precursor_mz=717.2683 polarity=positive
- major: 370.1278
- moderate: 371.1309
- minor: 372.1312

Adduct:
[2M+Na]+
Exact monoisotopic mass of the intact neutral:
347.1382
What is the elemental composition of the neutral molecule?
C19H17N5O2
Instrument:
Bruker timsTOF Pro 2
Which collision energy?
40 eV
Collision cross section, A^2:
253.3
